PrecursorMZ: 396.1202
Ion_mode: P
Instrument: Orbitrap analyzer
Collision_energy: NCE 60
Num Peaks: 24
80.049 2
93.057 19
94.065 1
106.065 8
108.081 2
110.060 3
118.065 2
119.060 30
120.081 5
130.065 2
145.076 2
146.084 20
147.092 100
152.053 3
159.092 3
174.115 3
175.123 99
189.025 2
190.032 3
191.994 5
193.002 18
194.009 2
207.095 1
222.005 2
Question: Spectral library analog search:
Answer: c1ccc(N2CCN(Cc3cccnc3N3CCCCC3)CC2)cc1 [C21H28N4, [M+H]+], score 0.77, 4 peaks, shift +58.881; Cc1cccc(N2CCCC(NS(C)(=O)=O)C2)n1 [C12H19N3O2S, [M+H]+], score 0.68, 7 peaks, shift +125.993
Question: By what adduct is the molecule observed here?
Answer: [M]+
Question: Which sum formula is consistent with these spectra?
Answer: C21H22N3OS2+
Question: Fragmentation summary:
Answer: 106.065 C7H8N+; 93.057 C6H7N+
Question: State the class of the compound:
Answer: Organoheterocyclic compounds > Benzothiazoles
Question: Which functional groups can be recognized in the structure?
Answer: aniline nitrogen; thioether; benzene ring; pyridine; thiazole
Question: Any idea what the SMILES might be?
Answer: CCn1c(=Cc2cccc[n+]2CC)sc(=C2Sc3ccccc3N2C)c1=O
